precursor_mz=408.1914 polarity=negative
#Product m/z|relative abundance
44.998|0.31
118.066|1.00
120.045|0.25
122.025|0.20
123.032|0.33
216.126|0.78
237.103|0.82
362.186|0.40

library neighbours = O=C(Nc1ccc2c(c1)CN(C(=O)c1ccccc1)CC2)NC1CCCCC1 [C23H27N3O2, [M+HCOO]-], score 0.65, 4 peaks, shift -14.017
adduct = [M+HCOO]-
neutral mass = 363.1947
formula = C22H25N3O2
fragments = 362.186 C22H24N3O2-; 237.103 C15H13N2O-; 216.126 C13H16N2O-; 120.045 C7H6NO-; 118.066 C8H8N-
neutral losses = CH2O2 (formic acid from the adduct) to 362.186
smiles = O=C(CCC1CCNC1)Nc1ccc(C(=O)N2CCc3ccccc32)cc1
instrument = Orbitrap ID-X
collision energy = NCE 60
